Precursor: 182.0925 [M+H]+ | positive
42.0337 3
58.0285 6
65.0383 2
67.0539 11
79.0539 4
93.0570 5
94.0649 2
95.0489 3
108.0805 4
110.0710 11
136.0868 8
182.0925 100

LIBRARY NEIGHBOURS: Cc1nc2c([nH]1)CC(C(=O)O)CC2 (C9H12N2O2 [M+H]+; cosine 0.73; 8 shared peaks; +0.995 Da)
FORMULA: C8H11N3O2
NEUTRAL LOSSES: CH2O2 (formic acid (or H2O + CO)) to 136.0868
RDBE: 5
SMILES: Cn1nnc2c1CC(C(=O)O)CC2
INSTRUMENT: Orbitrap ID-X
COLLISION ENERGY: NCE 20/45/60 merged
